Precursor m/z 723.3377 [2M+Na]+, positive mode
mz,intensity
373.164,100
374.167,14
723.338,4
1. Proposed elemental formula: C20H22N4O2
2. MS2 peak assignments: 373.164 C20H22N4NaO2+
3. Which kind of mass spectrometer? Bruker timsTOF Pro 2
4. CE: stepped 20/40/60 eV
5. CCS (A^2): 287.8
